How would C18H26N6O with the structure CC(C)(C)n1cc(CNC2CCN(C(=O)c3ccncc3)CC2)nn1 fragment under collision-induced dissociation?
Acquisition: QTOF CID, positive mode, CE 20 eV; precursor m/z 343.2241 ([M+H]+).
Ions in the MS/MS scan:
strong (>30%): 287.1618 343.2245
medium (5-30%): 110.0968 189.1022 206.1291
weak (<5%): 259.1555
Ion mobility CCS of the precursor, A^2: 187.2
